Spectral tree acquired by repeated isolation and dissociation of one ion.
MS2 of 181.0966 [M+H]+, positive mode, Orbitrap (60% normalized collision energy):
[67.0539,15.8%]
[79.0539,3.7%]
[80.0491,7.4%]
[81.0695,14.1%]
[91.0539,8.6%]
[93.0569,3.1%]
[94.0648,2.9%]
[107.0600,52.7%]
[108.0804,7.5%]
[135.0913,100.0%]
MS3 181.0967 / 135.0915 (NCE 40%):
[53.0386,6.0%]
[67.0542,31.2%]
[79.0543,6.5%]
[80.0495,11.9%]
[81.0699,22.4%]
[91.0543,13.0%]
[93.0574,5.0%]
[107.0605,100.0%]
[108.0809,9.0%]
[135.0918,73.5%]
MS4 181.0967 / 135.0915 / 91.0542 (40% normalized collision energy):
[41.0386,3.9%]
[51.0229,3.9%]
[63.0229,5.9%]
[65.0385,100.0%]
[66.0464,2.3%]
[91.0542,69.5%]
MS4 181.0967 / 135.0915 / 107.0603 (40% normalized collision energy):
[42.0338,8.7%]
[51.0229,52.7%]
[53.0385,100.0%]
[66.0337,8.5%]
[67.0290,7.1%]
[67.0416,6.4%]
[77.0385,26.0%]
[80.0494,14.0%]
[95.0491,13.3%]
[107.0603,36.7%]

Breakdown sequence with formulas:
C9H13N2O2+, minus CH2O2 gives C8H11N2+, minus CH4N2 gives C7H7+
C9H13N2O2+, minus CH2O2 gives C8H11N2+, minus C2H4 gives C6H7N2+
Question: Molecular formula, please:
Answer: C9H12N2O2
Question: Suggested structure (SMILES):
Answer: O=C(O)Cc1n[nH]c2c1CCCC2
